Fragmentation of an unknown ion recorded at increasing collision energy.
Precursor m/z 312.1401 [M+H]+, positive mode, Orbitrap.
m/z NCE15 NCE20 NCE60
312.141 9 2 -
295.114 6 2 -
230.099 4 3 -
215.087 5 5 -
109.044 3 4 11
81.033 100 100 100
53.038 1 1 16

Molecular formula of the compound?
C19H18FNO2
Deduced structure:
Fc1ccccc1COc1cccc(CNCc2ccco2)c1
